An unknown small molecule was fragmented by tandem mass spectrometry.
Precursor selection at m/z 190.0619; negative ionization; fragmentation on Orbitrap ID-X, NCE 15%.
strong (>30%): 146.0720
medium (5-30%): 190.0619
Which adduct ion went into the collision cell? [M-H]-. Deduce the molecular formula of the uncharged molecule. C9H9N3O2. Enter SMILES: Cc1cc(C(=O)O)c2cnn(C)c2n1. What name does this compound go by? 1,6-dimethyl-1H-pyrazolo[3,4-b]pyridine-4-carboxylic acid.
